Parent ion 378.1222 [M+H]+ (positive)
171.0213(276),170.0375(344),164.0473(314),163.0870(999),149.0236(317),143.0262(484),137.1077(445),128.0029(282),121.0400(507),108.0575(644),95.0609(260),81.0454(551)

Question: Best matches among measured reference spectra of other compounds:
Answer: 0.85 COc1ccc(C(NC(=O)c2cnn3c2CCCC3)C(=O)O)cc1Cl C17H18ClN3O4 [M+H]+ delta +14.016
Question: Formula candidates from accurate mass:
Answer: C18H20ClN3O4 (+1.8 ppm), C12H21F2NO10 (+4.2 ppm), C12H29ClN3O2PS2 (+5.8 ppm), C11H25FN3O6PS (-9.7 ppm); 117 CHNOPSFCl formulas within 10 ppm
Question: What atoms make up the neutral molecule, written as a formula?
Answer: C18H20ClN3O4
Question: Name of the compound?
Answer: 2-(3-chloro-4-methoxyphenyl)-2-({5-methyl-4H,5H,6H,7H-pyrazolo[1,5-a]pyridin-3-yl}formamido)acetic acid
Question: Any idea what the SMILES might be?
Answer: COc1ccc(C(NC(=O)c2cnn3c2CC(C)CC3)C(=O)O)cc1Cl
Question: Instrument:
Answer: Bruker timsTOF Pro 2
Question: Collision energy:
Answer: 60 eV
Question: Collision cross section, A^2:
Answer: 199.3
